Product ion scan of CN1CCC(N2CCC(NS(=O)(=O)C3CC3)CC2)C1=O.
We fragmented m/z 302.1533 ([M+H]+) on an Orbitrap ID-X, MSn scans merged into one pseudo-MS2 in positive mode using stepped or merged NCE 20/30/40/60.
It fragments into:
{41.0386, 4}
{42.0338, 10}
{44.0495, 24}
{55.0542, 7}
{56.0494, 21}
{58.0650, 30}
{62.0183, 15}
{68.0494, 5}
{70.0650, 5}
{82.0650, 4}
{83.0729, 7}
{98.0599, 16}
{99.0678, 7}
{99.0916, 29}
{110.0963, 25}
{127.0864, 66}
{181.1335, 68}
{231.1162, 49}
{302.1534, 100}
